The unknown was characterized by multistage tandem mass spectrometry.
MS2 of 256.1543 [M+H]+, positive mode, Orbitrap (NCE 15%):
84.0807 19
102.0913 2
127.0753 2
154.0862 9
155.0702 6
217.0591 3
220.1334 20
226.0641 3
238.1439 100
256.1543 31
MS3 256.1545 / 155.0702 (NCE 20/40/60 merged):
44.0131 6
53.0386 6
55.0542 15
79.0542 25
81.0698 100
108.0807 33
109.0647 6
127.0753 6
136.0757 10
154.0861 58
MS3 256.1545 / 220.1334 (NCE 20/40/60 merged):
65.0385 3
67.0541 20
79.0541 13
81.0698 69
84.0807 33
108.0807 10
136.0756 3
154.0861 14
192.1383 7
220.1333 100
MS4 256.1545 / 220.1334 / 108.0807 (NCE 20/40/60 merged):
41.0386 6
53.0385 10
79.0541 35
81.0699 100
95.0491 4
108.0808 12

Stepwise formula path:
C13H22NO4+, minus C5H11NO gives C8H11O3+
C13H22NO4+, minus H4O2 gives C13H18NO2+, minus C6H8O2 gives C7H10N+
formula: C13H21NO4
smiles: O=C(O)C1CCCC(C(=O)NCC2(CO)CC2)C1
